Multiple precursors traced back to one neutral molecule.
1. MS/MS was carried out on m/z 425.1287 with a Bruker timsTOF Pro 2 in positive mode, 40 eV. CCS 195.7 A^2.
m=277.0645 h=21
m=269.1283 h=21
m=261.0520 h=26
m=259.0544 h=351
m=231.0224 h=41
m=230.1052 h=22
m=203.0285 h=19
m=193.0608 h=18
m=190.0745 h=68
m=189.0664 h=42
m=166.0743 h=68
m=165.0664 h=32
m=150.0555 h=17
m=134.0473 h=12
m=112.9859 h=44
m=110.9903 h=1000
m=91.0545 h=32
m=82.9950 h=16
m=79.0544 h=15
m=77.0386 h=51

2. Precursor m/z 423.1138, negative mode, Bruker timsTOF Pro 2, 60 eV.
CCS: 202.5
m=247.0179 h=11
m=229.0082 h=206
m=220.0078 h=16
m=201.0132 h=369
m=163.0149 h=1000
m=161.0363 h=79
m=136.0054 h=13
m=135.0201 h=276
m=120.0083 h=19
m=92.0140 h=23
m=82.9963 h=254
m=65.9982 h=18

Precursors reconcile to 424.1214 from 425.1287 as [M+H]+, 424.1211 from 423.1138 as [M-H]-.
1. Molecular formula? C21H20N4O4S
2. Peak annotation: from the [M-H]- precursor, 229.0082 C11H5N2O2S-, 201.0132 C10H5N2OS-, 161.0363 C8H5N2O2-, 82.9963 C4H3S-
3. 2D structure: C#CCCC1(CCC(=O)Nc2cc3c(cc2NC(=O)c2cccs2)OCCO3)N=N1
